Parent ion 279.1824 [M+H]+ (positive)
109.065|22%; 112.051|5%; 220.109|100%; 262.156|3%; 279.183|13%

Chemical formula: C14H22N4O2. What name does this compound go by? N-(2-carbamoylcyclohexyl)-1-(propan-2-yl)-1H-pyrazole-5-carboxamide. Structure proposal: CC(C)n1nccc1C(=O)NC1CCCCC1C(N)=O. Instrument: Bruker timsTOF Pro 2. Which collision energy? 20 eV. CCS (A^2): 169.3.
